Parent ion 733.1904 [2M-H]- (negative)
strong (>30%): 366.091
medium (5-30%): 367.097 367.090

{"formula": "C19H17N3O3S", "instrument": "Bruker timsTOF Pro 2", "collision_energy": "20 eV", "ccs": "258.2"}
